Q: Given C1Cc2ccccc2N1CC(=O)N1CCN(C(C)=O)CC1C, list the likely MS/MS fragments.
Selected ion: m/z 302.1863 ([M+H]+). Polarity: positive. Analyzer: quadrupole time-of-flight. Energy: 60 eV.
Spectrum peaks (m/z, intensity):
| m/z | rel. int. | ion |
|---|---|---|
| 77.0392 | 6 | C6H5+ |
| 79.0549 | 5 | C6H7+ |
| 89.0389 | 3 | C7H5+ |
| 90.0465 | 3 | C7H6+ |
| 91.0543 | 3 | C7H7+ |
| 103.0546 | 6 | C8H7+ |
| 105.0705 | 15 | C8H9+ |
| 115.0550 | 19 | C9H7+ |
| 117.0579 | 64 | C8H7N+ |
| 130.0659 | 16 | C9H8N+ |
| 131.0732 | 8 | C9H9N+ |
| 132.0814 | 100 | C9H10N+ |
